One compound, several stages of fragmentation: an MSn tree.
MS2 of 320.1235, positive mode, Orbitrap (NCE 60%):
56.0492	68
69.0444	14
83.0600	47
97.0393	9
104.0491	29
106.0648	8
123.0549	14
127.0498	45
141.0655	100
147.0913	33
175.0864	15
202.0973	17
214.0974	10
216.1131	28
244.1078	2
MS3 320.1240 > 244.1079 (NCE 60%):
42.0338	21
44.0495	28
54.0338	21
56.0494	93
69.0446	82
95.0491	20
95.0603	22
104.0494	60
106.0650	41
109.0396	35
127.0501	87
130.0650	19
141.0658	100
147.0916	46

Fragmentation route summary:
C15H18N3O5+ -(C2H4O3)-> C13H14N3O2+
Identify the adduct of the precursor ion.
[M+H]+
Neutral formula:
C15H17N3O5
Enter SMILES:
C(=O)(O)COCC(=O)Nc1c(C)n(C)n(-c2ccccc2)c1=O
Name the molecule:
{2-[(1,5-dimethyl-3-oxo-2-phenyl-2,3-dihydro-1H-pyrazol-4-yl)amino]-2-oxoethoxy}acetic acid
